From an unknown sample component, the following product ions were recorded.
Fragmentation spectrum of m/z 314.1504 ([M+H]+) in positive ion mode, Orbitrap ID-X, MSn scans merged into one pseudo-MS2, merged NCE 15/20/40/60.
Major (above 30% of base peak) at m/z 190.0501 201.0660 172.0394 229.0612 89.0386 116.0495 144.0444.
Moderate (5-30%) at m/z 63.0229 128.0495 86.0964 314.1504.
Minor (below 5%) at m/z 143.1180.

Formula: C17H19N3O3
Smiles: CC1CCN(C(=O)CNC(=O)c2c[nH]c3ccccc3c2=O)C1
